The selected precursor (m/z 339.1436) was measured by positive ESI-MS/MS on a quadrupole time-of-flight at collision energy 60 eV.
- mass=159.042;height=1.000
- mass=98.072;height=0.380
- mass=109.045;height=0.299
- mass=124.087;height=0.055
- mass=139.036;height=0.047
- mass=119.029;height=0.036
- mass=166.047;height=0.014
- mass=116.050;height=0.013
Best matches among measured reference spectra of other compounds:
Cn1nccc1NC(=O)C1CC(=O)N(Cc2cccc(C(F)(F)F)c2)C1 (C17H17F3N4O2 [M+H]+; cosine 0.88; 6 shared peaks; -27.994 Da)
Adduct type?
[M+H]+
What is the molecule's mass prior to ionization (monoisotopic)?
338.1354
Assigned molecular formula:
C16H17F3N4O
Tentative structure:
Cc1nc(C)n(C2CN(C(=O)Cc3ccccc3C(F)(F)F)C2)n1
What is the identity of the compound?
1-[3-(3,5-dimethyl-1H-1,2,4-triazol-1-yl)azetidin-1-yl]-2-[2-(trifluoromethyl)phenyl]ethan-1-one
